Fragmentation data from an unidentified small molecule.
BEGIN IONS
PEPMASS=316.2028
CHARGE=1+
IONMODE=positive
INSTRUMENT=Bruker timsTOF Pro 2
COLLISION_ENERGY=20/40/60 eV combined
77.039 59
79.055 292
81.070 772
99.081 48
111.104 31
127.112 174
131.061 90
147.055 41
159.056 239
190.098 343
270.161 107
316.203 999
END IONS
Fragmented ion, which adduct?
[M+H]+
Exact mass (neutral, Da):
315.1947
Losses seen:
C2H6O (ethanol) to 270.161
Which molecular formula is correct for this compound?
C18H25N3O2
Rings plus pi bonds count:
8
Give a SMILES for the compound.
CCOC1CC(N(C)Cc2cc(=O)n3ccccc3n2)C1(C)C
